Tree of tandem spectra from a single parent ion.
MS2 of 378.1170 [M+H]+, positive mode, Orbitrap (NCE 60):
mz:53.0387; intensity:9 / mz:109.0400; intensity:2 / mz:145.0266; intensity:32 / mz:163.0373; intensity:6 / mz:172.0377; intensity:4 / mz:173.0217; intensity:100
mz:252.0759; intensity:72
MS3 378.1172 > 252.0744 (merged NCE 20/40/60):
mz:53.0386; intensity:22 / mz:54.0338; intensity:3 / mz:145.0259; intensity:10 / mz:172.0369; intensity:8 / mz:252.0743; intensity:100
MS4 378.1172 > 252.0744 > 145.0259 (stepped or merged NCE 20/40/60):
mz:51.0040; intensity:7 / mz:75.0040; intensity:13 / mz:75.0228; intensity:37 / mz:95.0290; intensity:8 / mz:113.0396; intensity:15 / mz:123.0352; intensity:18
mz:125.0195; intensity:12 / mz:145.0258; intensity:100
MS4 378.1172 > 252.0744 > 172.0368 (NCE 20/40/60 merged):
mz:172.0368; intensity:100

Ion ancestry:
C17H15F3N5O2+ -(C5H6N2O2)-> C12H9F3N3+ -(C5H5N3)-> C7H4F3+
C17H15F3N5O2+ -(C5H6N2O2)-> C12H9F3N3+ -(C4H4N2)-> C8H5F3N+
Question: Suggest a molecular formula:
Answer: C17H14F3N5O2
Question: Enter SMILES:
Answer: Cc1cc(NC(=O)c2cccc(C(F)(F)F)c2)n(-c2nc(=O)cc(C)[nH]2)n1
